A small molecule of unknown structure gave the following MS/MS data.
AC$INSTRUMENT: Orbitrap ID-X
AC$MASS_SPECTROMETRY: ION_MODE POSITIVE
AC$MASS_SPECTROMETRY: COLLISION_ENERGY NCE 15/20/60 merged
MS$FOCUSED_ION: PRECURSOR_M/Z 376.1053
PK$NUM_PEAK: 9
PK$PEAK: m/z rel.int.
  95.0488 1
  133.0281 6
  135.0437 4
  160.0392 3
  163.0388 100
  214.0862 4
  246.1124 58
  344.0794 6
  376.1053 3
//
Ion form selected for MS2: [M+H]+
What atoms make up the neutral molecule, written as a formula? C18H18ClN3O4
What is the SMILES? COC(=O)c1ccccc1C(=O)N1CCCC(Oc2ncc(Cl)cn2)C1
